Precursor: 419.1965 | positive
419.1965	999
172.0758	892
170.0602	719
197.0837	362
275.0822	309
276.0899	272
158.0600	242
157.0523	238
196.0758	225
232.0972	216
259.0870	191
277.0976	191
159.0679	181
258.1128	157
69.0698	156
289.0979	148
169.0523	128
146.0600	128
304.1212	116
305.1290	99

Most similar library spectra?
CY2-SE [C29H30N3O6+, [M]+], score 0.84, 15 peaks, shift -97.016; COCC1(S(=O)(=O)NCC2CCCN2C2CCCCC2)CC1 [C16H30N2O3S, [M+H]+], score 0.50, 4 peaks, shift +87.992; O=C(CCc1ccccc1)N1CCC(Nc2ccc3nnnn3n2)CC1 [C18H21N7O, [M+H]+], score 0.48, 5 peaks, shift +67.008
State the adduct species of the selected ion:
[M+H]+
What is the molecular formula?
C25H26N2O4
Note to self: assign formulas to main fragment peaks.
197.0837 C13H11NO+, 172.0758 C11H10NO+, 170.0602 C11H8NO+
Proposed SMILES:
CCN1C(=CC=Cc2oc3ccccc3[n+]2CCCCCC(=O)[O-])Oc2ccccc21
Molecule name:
CY2
Instrument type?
Orbitrap ID-X
CE:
stepped or merged NCE 20/60
